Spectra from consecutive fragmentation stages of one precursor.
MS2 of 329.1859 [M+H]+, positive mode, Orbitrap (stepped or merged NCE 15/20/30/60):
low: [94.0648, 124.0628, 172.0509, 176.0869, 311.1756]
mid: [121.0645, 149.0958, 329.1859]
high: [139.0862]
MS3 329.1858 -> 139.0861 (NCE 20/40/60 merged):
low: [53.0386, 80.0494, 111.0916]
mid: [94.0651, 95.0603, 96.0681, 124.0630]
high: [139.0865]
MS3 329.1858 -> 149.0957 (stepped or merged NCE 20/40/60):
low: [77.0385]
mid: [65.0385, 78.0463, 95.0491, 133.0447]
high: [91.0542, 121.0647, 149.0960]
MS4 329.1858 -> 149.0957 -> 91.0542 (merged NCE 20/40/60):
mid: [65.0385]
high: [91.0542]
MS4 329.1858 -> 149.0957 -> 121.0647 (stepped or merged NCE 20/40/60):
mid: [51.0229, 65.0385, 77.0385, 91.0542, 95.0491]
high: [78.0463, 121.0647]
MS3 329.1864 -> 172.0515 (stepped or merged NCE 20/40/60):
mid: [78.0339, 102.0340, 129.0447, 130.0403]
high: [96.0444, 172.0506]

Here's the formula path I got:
C19H25N2O3+ -(C12H14O2)-> C7H11N2O+
C19H25N2O3+ -(C9H12N2O2)-> C10H13O+ -(C3H6O)-> C7H7+
C19H25N2O3+ -(C9H12N2O2)-> C10H13O+ -(C2H4)-> C8H9O+
C19H25N2O3+ -(C8H17N2O)-> C11H8O2+
Deduce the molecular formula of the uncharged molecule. C19H24N2O3
Can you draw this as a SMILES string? c1cc(C)c(NC(=O)CC(CC)c2ccc(OC)cc2)c(=O)n1C
